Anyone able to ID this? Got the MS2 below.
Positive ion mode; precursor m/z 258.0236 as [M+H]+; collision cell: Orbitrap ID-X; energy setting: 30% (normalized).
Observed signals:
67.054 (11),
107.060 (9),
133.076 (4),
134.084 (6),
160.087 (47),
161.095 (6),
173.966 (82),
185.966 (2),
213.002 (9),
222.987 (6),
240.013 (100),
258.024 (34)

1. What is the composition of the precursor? C9H13BrN3O+
2. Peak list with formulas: 240.013 C9H11BrN3+, 173.966 C4H5BrN3+, 160.087 C9H10N3+
3. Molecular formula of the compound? C9H12BrN3O
4. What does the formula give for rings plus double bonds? 5
5. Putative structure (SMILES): OC1(CNc2ncncc2Br)CCC1
6. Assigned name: 1-{[(5-bromopyrimidin-4-yl)amino]methyl}cyclobutan-1-ol
